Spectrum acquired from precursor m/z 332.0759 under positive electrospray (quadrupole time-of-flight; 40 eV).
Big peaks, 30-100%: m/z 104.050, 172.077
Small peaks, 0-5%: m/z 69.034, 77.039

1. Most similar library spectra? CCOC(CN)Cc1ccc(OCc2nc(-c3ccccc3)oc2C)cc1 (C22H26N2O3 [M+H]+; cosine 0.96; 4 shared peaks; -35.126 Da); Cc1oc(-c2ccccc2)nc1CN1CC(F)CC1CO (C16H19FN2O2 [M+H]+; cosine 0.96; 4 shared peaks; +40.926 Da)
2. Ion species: [M+H]+
3. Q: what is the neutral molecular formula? C17H14FNO3S
4. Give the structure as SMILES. Cc1oc(-c2ccccc2)nc1CS(=O)(=O)c1ccc(F)cc1
